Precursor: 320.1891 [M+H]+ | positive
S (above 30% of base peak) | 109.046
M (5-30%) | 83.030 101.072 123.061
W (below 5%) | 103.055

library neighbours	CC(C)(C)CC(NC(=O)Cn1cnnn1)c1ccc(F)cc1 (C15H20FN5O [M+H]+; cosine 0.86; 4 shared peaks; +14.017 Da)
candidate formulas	C16H22FN5O (+3.1 ppm), C16H25N5S (-3.9 ppm), C16H30FNS2 (+4.6 ppm); 17 CHNOPSFCl formulas within 10 ppm
formula	C16H22FN5O
fragments	123.061 C8H8F+; 109.046 C7H6F+; 101.072 C4H9N2O+
smiles	CC(Cn1cncn1)NC(=O)NCC(C)(C)c1ccc(F)cc1
instrument	Bruker timsTOF Pro 2
collision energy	60 eV
ccs	169.3
